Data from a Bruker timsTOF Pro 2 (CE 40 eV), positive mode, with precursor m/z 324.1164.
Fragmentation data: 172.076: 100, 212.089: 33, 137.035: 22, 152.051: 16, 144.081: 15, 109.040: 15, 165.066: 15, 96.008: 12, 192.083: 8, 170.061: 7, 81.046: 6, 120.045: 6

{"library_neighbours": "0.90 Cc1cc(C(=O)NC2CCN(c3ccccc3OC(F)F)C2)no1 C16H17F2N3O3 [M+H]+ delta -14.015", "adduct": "[M+H]+", "formula": "C15H15F2N3O3", "smiles": "O=C(NC1CCN(c2ccccc2OC(F)F)C1)c1ccon1"}
